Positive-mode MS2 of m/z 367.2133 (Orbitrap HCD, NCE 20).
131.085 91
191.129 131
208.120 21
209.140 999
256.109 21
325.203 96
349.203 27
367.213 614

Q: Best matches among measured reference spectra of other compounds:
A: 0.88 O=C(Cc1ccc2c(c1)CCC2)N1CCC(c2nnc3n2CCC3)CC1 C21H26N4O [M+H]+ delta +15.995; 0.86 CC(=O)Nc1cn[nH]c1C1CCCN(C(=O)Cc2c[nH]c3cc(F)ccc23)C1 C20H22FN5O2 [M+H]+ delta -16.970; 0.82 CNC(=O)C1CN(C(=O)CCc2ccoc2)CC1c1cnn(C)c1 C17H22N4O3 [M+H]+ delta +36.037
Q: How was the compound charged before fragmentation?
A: [M+H]+
Q: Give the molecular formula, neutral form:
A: C21H26N4O2
Q: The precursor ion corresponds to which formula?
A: C21H27N4O2+
Q: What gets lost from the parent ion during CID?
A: C2H2O (ketene) to 325.203
Q: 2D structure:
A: CC(=O)Nc1cn[nH]c1C1CCCN(C(=O)C2CCCc3ccccc32)C1
